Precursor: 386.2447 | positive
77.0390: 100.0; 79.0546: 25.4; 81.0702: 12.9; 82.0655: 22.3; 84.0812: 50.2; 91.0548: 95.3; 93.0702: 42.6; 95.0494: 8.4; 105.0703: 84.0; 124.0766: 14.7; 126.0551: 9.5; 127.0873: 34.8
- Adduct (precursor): [M+H]+
- Elemental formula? C22H31N3O3
- Formula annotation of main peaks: 127.0873 C6H11N2O+, 105.0703 C8H9+, 93.0702 C7H9+, 91.0548 C7H7+, 84.0812 C5H10N+, 82.0655 C5H8N+, 79.0546 C6H7+, 77.0390 C6H5+
- Diagnostic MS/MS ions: 91.0548 = benzyl/tropylium; 84.0812 = tetrahydropyridinium (piperidine type); 77.0390 = phenyl
- Predicted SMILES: O=C(CCc1ccccc1)N1CCC(NC(=O)N2CCC3(CCO3)CC2)CC1
- Instrument: Bruker timsTOF Pro 2
- Collision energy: 60 eV
- Collision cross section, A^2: 186.2
